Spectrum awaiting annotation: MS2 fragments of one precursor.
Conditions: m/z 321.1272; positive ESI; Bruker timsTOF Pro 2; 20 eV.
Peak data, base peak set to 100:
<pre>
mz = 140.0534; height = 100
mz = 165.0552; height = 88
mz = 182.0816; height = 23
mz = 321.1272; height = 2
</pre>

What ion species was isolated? [M+H]+
Elemental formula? C16H20N2O3S
Compound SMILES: COc1ccc(C(=O)NC(C)(C)c2ncc(C)s2)c(OC)c1
Substance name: 2,4-dimethoxy-N-[2-(5-methyl-1,3-thiazol-2-yl)propan-2-yl]benzamide
